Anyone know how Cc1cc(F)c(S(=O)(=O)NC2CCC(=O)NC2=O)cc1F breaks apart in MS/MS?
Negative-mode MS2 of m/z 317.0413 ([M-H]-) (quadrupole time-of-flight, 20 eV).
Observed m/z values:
317.0414; 100 "C12H11F2N2O4S-"
190.9981; 49 "C7H5F2O2S-"
127.0366; 27 "C7H5F2-"
297.0354; 23 "C12H10FN2O4S-"
206.0091; 18 "C7H6F2NO2S-"
206.0620; 7
290.0303; 6 "C11H10F2NO4S-"
233.0715; 3
CCS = 164.3
